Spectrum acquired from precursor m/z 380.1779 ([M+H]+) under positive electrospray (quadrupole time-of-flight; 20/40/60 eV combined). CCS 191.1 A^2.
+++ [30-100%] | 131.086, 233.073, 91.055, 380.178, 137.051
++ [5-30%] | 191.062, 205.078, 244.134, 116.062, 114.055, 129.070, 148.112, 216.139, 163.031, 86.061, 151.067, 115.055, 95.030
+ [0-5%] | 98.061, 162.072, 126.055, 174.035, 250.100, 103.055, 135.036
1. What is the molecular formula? C22H22FN3O2
2. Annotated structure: O=C(CCCc1nc(-c2ccc(F)cc2)no1)N1CCC1Cc1ccccc1
